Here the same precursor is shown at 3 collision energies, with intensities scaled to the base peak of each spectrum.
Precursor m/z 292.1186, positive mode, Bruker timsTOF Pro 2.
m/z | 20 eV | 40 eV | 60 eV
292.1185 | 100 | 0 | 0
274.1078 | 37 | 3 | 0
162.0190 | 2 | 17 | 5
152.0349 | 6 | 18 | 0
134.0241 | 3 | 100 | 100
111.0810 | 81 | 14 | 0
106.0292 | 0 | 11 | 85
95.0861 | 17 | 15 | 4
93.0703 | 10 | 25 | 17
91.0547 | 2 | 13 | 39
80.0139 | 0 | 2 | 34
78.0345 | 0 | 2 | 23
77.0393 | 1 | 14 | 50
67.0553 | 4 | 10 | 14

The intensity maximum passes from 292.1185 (C15H18NO5+) at low energy to 134.0241 (C7H4NO2+) at high energy.
Adduct	[M+H]+
Fragments	274.1078 C15H16NO4+; 162.0190 C8H4NO3+; 152.0349 C7H6NO3+; 134.0241 C7H4NO2+; 111.0810 C7H11O+; 106.0292 C6H4NO+; 95.0861 C7H11+; 93.0703 C7H9+
Formula	C15H17NO5
Name	2-hydroxy-5-{2-methyl-7-oxabicyclo[2.2.1]heptane-2-amido}benzoic acid
Smiles	CC1(C(=O)Nc2ccc(O)c(C(=O)O)c2)CC2CCC1O2
